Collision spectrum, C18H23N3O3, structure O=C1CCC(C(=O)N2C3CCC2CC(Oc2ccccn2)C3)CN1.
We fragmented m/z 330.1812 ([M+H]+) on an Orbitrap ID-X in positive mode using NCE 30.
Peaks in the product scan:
- ABUNDANT, > 30 %: 96.044 [C5H6NO+] 110.096 [C7H12N+] 143.081 [C6H11N2O2+] 235.144 [C13H19N2O2+]
- LESS ABUNDANT, 5–30 %: 93.070 [C7H9+] 138.091 [C8H12NO+] 206.117 [C12H16NO2+]
- LOW ABUNDANCE, ≤ 5 %: 126.055 [C6H8NO2+]
